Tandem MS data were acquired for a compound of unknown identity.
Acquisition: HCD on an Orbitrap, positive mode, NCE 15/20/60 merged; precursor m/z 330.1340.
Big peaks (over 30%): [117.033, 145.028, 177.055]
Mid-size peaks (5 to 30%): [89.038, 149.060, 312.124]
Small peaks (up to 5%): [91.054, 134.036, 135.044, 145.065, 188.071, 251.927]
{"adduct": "[M+H]+", "neutral_mass": "329.1263", "precursor_ion": "C18H20NO5+", "fragments": "177.055 C10H9O3+; 145.028 C9H5O2+; 117.033 C8H5O+", "diagnostic_ions": "177.055 = feruloyl acylium", "formula": "C18H19NO5", "rdbe": "10", "class": "Phenylpropanoids and polyketides > Cinnamic acids and derivatives > Hydroxycinnamic acids and derivatives", "name": "N-Feruloyloctopamine", "smiles": "COc1cc(C=CC(=O)NCC(O)c2ccc(O)cc2)ccc1O", "reported_from": "Solanum melongena, Caroxylon tetrandrum and 3 more"}
